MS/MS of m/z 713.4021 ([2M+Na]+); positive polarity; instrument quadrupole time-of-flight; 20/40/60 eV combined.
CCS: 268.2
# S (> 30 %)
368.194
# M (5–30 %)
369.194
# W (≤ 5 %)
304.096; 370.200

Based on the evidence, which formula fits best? C19H27N3O3. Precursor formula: C38H54N6NaO6+. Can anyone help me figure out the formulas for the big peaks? 368.194 C19H27N3NaO3+. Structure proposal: C1CN(C)CCN1CC(C)NC(=O)c1oc2ccccc2c1COC. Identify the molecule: 3-(methoxymethyl)-N-[1-(4-methylpiperazin-1-yl)propan-2-yl]-1-benzofuran-2-carboxamide.
